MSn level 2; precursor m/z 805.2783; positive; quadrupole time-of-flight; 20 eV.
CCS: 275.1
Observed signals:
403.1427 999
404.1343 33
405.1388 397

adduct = [2M+H]+
neutral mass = 402.1346
formula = C21H23ClN2O4
fragments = 403.1427 C21H24ClN2O4+
